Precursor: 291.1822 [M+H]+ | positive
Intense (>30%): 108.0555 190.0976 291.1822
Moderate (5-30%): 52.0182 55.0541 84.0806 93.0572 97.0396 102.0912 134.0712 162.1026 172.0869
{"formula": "C15H22N4O2", "fragments": "190.0976 C10H12N3O+; 162.1026 C9H12N3+; 108.0555 C5H6N3+", "diagnostic_ions": "84.0806 = tetrahydropyridinium (piperidine type)", "rdbe": "7", "smiles": "O=C(C1CCN(c2cnccn2)CC1)N1CCCC1CO", "instrument": "Orbitrap ID-X, MSn scans merged into one pseudo-MS2", "collision_energy": "NCE 20/30/40/60 merged"}
